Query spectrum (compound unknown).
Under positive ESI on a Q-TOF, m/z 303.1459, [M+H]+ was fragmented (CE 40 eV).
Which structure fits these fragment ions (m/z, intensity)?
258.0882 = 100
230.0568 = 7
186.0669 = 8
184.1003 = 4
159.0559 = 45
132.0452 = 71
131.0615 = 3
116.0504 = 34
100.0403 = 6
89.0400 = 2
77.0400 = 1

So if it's [M+H]+, the molecule itself is 303.1459 - 1.0073 = 302.1386 Da.
Exam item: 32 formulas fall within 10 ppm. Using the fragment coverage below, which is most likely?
C15H18N4O3 +2.4 ppm, 100%
C13H20F2N4S +3.1 ppm, 77%
C9H19N8O2P +5.8 ppm, 100%
C15H21ClF2N2 +8.2 ppm, 64%
Fragment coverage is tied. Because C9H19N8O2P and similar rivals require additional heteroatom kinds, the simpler C15H18N4O3 is chosen (+2.4 ppm; RDBE 9).
Fragment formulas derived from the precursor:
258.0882 C13H12N3O3+, loss of dimethylamine or ethylamine (C2H7N)
230.0568 C11H8N3O3+, loss of C4H11N
186.0669 C10H8N3O+, loss of C5H11NO2
184.1003 C12H12N2+, loss of C3H7N2O3
159.0559 C9H7N2O+, loss of C6H12N2O2
116.0504 C8H6N+, loss of C7H13N3O3
100.0403 C4H6NO2+, loss of C11H13N3O
Pieces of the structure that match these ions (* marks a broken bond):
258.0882 *Cc1ccc(-c2noc(C3CCOC(=O)N3)n2)cc1
159.0559 *Cc1ccc(-c2noc(*)n2)cc1
100.0403 *C1CCOC(=O)N1
This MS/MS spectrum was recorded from CN(C)Cc1ccc(-c2noc(C3CCOC(=O)N3)n2)cc1, which has the formula C15H18N4O3.
